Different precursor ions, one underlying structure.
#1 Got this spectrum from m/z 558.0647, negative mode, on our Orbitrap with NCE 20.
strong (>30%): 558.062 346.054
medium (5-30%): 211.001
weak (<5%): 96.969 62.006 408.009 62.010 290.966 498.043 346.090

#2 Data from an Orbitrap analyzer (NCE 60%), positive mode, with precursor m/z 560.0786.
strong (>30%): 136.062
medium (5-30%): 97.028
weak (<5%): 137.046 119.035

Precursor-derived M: 559.0720 from 558.0647 as [M-H]-, 559.0713 from 560.0786 as [M+H]+.
formula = C15H23N5O14P2
fragments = from the [M-H]- precursor, 211.001 C5H8O7P-
class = Nucleosides, nucleotides, and analogues > Purine nucleotides > Purine ribonucleotides
np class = Carbohydrates > Nucleosides
smiles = Nc1ncnc2c1ncn2C1OC(COP(=O)(O)OP(=O)(O)OCC(O)C(O)C(O)C=O)C(O)C1O
name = Adenosine 5'-diphosphoribose
